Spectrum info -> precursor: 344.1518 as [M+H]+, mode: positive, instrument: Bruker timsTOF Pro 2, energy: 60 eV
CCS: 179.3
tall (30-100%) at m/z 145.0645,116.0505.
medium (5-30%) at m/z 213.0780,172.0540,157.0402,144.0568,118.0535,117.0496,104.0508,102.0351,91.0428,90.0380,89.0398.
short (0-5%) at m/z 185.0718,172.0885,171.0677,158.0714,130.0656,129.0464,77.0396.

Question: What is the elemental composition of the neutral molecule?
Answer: C20H17N5O
Question: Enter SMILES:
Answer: C=CCN(Cc1cccc(C#N)c1)C(=O)c1ccc(-c2ncn[nH]2)cc1
